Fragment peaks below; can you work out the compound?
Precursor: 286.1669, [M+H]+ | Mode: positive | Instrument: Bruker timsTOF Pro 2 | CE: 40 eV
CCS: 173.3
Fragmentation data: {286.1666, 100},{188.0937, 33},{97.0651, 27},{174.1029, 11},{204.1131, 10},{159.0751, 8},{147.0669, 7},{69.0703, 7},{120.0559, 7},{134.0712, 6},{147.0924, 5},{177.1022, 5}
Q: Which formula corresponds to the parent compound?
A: C15H19N5O
Q: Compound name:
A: 7-[6-(2-methyl-1H-imidazol-1-yl)pyrazin-2-yl]-2-oxa-7-azaspiro[4.4]nonane
Q: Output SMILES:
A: Cc1nccn1-c1cncc(N2CCC3(CCOC3)C2)n1
